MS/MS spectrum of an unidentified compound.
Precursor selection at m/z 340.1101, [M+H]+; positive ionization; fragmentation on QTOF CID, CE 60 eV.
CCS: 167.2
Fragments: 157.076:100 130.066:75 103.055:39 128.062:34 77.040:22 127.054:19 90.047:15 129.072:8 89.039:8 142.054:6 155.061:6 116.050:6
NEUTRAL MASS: 339.1041
PRECURSOR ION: C18H18N3O2S+
FRAGMENTS: 157.076 C10H9N2+; 155.061 C10H7N2+; 116.050 C8H6N+; 90.047 C7H6+; 89.039 C7H5+; 77.040 C6H5+
DIAGNOSTIC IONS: 77.040 = phenyl
FORMULA: C18H17N3O2S
RDBE: 12
GROUPS: amide; benzene ring; pyrazole
SMILES: O=C(CS(=O)Cc1ccc(-n2cccn2)cc1)Nc1ccccc1
